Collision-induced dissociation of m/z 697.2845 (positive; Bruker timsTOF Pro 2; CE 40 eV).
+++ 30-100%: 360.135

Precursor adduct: [2M+Na]+
Neutral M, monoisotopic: 337.1460
Formula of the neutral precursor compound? C16H23N3O3S
Precursor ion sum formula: C32H46N6NaO6S2+
Top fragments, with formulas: 360.135 C16H23N3NaO3S+
